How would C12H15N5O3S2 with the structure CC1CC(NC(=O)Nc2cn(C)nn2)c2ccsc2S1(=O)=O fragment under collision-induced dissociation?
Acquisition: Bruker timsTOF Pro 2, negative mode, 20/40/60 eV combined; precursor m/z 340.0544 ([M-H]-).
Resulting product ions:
ProductMz rel_int annotation
82.9971 0.766 C4H3S-
120.0042 0.087
123.0293 0.033
135.0278 0.109 C8H7S-
146.9583 1.000 C4H3O2S2-
151.0225 0.094
178.0341 0.169 C9H8NOS-
198.9895 0.347 C8H7O2S2-
241.9954 0.937 C9H8NO3S2-
340.0554 0.066 C12H14N5O3S2-
Collision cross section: 177.8
